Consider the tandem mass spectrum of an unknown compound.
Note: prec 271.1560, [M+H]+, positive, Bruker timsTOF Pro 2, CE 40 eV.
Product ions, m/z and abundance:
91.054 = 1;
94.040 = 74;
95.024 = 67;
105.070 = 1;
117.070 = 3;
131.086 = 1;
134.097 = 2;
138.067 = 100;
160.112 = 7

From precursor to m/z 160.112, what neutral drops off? C4H5N3O. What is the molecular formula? C15H18N4O. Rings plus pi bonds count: 9. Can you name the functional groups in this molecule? amide; tertiary amine; benzene ring; pyrazole. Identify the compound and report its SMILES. O=C(NCCN1CCc2ccccc2C1)c1cc[nH]n1.
